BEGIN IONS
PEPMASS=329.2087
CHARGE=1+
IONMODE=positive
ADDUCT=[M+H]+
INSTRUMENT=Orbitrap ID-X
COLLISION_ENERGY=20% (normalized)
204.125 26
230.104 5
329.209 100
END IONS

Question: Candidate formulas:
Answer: C17H24N6O (+0.8 ppm), C14H25FN6O2 (-2.7 ppm), C12H24F4N6 (+4.8 ppm); 13 CHNOPSFCl formulas within 5 ppm
Question: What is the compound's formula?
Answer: C17H24N6O
Question: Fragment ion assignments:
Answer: 230.104 C11H12N5O+, 204.125 C10H14N5+
Question: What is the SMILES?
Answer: CC1CCCC1NC(=O)N1CCC(Nc2ccc3nccn3n2)C1
